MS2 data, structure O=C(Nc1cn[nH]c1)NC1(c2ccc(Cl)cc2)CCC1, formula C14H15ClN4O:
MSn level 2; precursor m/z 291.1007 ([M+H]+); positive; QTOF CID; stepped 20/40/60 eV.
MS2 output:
strong (>30%): 110.0355 [C4H4N3O+] 125.0158 [C7H6Cl+] 127.0616 [C4H7N4O+] 129.0703 [C10H9+] 130.0777 [C10H10+] 137.0156 [C8H6Cl+] 165.0468 [C10H10Cl+]
medium (5-30%): 102.0470 [C8H6+]
